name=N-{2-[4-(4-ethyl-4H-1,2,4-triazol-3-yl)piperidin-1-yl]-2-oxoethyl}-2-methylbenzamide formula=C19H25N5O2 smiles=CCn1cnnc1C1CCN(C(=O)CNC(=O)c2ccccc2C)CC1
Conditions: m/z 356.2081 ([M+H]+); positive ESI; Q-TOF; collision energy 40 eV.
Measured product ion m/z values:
82.066; 2
91.055; 12
98.072; 3
119.049; 36
153.114; 3
164.118; 4
179.130; 5
181.145; 100
221.140; 5
